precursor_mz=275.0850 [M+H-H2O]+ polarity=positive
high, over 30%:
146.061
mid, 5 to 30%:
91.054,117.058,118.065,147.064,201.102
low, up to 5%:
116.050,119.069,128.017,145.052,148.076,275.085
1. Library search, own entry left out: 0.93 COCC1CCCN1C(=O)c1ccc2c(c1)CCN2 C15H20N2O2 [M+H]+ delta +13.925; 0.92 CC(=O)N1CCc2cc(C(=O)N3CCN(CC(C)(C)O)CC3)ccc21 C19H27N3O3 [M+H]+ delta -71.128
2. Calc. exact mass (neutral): 292.0882
3. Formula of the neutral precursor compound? C14H16N2O3S
4. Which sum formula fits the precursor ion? C14H15N2O2S+
5. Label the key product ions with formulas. 148.076 C9H10NO+; 146.061 C9H8NO+; 118.065 C8H8N+; 117.058 C8H7N+; 91.054 C7H7+
6. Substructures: amide; benzene ring
7. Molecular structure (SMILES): c1(C)cc(CS(=O)CC(=O)Nc2ccc(C)cc2)no1
8. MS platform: Bruker timsTOF Pro 2
9. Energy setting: stepped 20/40/60 eV
10. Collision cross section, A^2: 158.2
